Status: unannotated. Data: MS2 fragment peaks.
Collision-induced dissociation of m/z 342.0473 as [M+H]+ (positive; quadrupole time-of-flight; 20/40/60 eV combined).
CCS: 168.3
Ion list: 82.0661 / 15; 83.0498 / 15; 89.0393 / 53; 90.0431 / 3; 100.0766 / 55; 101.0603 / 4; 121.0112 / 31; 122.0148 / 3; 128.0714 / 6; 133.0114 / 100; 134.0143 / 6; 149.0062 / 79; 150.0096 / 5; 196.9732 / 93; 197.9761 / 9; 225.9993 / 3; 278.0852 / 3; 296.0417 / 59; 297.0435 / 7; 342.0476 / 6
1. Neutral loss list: CH2O2 (formic acid (or H2O + CO)) to 296.0417
2. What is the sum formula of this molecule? C14H15NO5S2
3. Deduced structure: O=C(O)C(NS(=O)(=O)c1csc2ccccc12)C1CCOC1
4. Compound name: 2-(1-benzothiophene-3-sulfonamido)-2-(oxolan-3-yl)acetic acid
